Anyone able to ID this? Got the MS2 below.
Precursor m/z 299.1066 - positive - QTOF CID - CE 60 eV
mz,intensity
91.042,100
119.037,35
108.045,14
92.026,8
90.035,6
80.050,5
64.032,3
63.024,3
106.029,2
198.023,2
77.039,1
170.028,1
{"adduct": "[M+H]+", "neutral_mass": "298.0987", "precursor_ion": "C13H19N2O4S+", "fragments": "119.037 C7H5NO+, 108.045 C6H6NO+, 92.026 C6H4O+, 91.042 C6H5N+, 90.035 C6H4N+, 80.050 C5H6N+, 64.032 C5H4+", "formula": "C13H18N2O4S", "groups": "amide, aniline nitrogen, sulfonamide, benzene ring", "name": "3-methanesulfonamido-N-[(oxolan-2-yl)methyl]benzamide", "smiles": "O=S(C)(=O)Nc1cccc(C(=O)NCC2CCCO2)c1"}
